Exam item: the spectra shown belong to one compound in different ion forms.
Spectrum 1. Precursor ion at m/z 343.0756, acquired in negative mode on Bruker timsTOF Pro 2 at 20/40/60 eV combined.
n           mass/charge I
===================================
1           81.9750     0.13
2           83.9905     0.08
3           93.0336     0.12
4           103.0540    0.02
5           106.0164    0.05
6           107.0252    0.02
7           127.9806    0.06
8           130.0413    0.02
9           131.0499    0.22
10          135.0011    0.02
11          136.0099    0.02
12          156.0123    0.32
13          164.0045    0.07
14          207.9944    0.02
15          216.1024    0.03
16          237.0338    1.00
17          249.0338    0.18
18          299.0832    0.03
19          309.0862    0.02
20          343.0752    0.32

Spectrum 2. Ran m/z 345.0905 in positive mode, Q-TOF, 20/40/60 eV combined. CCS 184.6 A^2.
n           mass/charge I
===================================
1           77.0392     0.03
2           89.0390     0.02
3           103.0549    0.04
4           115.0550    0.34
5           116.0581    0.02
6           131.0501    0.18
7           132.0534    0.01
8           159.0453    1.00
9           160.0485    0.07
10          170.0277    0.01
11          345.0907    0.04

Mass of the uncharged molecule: 344.0829 from 343.0756 as [M-H]-, 344.0832 from 345.0905 as [M+H]+.
- What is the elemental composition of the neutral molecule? C17H16N2O4S
- Which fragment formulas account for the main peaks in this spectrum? from the [M-H]- precursor, 249.0338 C11H9N2O3S-, 237.0338 C10H9N2O3S-, 156.0123 C6H6NO2S-, 131.0499 C9H7O-, 81.9750 C3NS-
- Proposed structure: CCOC(=O)c1csc(CNC(=O)C2=Cc3ccccc3OC2)n1
